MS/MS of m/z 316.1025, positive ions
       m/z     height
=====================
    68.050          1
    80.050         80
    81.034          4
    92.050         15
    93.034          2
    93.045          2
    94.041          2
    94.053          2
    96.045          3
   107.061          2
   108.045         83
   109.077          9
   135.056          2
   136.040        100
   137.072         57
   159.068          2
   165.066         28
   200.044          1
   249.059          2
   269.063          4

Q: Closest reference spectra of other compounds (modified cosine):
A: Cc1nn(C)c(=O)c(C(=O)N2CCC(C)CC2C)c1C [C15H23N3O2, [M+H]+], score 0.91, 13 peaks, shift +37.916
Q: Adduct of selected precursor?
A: [M+H]+
Q: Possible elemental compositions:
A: C8H22N5O2PS2 (-0.1 ppm), C12H12F3N5O2 (+2.9 ppm), C14H18FNO4S (+3.7 ppm), C17H15ClFN3 (+4.3 ppm), C9H16F3N5O2S (-7.8 ppm); 45 CHNOPSFCl formulas within 10 ppm
Q: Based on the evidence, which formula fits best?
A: C12H12F3N5O2
Q: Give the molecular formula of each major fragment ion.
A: 165.066 C8H9N2O2+; 136.040 C7H6NO2+; 108.045 C6H6NO+
Q: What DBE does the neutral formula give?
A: 8
Q: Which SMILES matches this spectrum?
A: Cc1nn(C)c(=O)c(C(=O)Nc2cc(C(F)(F)F)n[nH]2)c1C
Q: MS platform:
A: Bruker timsTOF Pro 2
Q: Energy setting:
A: 60 eV
Q: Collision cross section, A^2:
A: 164.9
